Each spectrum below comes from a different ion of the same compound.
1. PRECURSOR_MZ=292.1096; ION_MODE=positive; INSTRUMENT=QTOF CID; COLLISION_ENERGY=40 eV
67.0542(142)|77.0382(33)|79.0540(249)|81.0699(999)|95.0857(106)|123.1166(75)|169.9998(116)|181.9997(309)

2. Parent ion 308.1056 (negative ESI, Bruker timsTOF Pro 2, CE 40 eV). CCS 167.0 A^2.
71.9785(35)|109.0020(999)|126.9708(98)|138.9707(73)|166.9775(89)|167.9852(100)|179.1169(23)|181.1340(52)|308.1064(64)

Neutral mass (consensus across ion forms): 309.1129 from 292.1096 as [M+H-H2O]+, 309.1129 from 308.1056 as [M-H]-
{"formula": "C12H18F3N3OS", "fragments": "from the [M-H]- precursor, 167.9852 C3HF3N3S-", "smiles": "c1(NCCCC2CCCCC2O)nnc(C(F)(F)F)s1"}
